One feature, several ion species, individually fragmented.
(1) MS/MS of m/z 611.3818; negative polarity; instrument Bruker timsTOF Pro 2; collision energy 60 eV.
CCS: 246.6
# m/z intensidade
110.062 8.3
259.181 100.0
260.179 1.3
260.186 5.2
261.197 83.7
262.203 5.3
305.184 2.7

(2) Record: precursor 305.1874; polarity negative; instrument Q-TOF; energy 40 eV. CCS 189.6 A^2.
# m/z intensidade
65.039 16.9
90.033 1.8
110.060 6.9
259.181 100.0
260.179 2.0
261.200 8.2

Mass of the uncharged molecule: 306.1945 from 611.3818 as [2M-H]-; 306.1947 from 305.1874 as [M-H]-.
Question: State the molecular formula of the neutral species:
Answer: C17H26N2O3
Question: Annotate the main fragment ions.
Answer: from the [M-H]- precursor, 261.200 C16H25N2O-, 259.181 C16H23N2O-, 110.060 C6H8NO-, 65.039 C5H5-
Question: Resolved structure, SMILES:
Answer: O=C(O)C1(C(=O)NCC2CCCN(CC3CC3)C2)CC=CC1
